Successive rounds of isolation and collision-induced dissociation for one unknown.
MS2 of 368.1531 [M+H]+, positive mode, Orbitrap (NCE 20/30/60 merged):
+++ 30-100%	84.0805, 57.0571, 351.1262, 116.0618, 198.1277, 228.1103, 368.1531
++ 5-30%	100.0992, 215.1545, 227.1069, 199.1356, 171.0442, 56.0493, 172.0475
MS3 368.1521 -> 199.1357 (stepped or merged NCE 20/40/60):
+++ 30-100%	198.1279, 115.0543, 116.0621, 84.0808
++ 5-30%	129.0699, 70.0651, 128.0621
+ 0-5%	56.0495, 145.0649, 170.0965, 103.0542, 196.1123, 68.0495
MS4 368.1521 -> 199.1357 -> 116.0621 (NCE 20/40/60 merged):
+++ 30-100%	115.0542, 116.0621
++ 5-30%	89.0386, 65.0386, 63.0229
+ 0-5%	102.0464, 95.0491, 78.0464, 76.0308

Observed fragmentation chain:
C21H23ClN3O+ -(C7H6ClN2O)-> C14H17N+ -(C5H9N)-> C9H8+
formula: C21H22ClN3O
smiles: C1C(N)CCCN1C1Cc2ccccc2C1Oc1ccc(C#N)cc1Cl
